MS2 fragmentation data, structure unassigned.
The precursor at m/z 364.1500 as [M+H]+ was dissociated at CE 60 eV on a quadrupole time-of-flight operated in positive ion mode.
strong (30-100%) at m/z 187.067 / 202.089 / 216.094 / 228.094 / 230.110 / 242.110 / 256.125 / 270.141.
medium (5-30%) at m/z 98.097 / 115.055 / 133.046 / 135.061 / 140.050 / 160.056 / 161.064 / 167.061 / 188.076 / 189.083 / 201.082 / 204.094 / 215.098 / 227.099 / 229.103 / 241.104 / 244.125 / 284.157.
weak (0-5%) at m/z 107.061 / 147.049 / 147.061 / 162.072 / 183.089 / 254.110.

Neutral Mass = 363.1417
Precursor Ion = C18H23FN3O2S+
Fragments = 270.141 C16H17FN3+; 242.110 C14H13FN3+; 230.110 C13H13FN3+; 228.094 C13H11FN3+; 216.094 C12H11FN3+
Formula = C18H22FN3O2S
Smiles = Cc1cnc(N2CCCC(CS(C)(=O)=O)C2)nc1-c1ccccc1F
Name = 4-(2-fluorophenyl)-2-[3-(methanesulfonylmethyl)piperidin-1-yl]-5-methylpyrimidine
